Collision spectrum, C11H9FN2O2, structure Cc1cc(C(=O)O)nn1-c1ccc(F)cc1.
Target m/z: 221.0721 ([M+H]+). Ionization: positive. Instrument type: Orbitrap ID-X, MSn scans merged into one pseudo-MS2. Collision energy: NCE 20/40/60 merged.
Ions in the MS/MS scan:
221.0720:89 160.0431:100 148.0557:18 134.0400:32 133.0322:28 132.0243:16 107.0291:32 57.0134:11
